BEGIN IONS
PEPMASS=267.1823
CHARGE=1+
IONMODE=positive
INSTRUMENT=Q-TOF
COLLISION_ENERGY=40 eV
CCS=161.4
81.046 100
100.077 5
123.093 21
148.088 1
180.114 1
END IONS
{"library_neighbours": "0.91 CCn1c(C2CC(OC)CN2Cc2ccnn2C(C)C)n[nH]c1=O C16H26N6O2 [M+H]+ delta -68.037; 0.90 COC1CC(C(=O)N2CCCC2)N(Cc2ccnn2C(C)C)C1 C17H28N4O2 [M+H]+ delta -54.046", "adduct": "[M+H]+", "neutral_mass": "266.1743", "formula": "C13H22N4O2", "fragments": "123.093 C7H11N2+, 100.077 C5H10NO+, 81.046 C4H5N2+", "smiles": "COC1CC(C(N)=O)N(Cc2ccnn2C(C)C)C1"}
